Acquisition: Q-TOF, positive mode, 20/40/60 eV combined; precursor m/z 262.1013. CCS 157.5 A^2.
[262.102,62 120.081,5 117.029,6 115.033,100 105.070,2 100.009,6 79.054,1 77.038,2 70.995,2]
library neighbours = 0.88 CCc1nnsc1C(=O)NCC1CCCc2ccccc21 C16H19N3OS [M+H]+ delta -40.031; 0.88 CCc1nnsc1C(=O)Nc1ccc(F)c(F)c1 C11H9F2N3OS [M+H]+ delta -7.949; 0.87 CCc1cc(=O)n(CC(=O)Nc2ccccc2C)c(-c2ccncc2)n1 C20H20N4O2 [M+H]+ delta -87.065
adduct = [M+H]+
neutral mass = 261.0936
candidate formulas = C8H18F2NO4P (-0.5 ppm), C13H15N3OS (+1.7 ppm), C12H20ClNOS (-5.3 ppm), C5H11F4N7O (-8.0 ppm), C5H14ClF2N7O (+9.1 ppm); 23 CHNOPSFCl formulas within 10 ppm
formula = C13H15N3OS
fragments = 120.081 C8H10N+, 115.033 C4H7N2S+, 100.009 C3H4N2S+
groups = amide, benzene ring
name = N-(2,4-dimethylphenyl)-4-ethyl-1,2,3-thiadiazole-5-carboxamide
smiles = CCc1nnsc1C(=O)Nc1ccc(C)cc1C
